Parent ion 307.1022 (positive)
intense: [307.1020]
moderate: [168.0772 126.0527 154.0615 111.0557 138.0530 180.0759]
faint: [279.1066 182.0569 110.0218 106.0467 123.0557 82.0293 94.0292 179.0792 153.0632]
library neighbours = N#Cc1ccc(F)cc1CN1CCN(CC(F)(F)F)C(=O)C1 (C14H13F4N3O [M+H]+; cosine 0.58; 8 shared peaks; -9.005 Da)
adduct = [M+H]+
formula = C11H13F3N4O3
smiles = Cn1c(=O)cc(N2CCN(CC(F)(F)F)C(=O)C2)[nH]c1=O
name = 3-methyl-6-[3-oxo-4-(2,2,2-trifluoroethyl)piperazin-1-yl]-1,2,3,4-tetrahydropyrimidine-2,4-dione
instrument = Bruker timsTOF Pro 2
collision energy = stepped 20/40/60 eV
